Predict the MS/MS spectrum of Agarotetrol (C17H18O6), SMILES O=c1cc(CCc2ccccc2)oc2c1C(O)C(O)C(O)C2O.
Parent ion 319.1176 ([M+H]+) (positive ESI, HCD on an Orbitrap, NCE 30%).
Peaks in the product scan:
S [30-100%]: 255.1015 283.0967 301.1072
M [5-30%]: 91.0542 105.0698 164.0468 227.1069
W [0-5%]: 153.0183 157.0650
